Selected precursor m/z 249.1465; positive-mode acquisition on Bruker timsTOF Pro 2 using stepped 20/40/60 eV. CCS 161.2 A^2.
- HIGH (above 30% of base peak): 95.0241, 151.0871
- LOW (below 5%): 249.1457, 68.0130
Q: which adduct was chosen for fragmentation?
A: [M+H]+
Q: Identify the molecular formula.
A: C11H16N6O
Q: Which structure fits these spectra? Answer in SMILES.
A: Cc1nc(NC(=O)c2cnn(CC(C)C)c2)n[nH]1
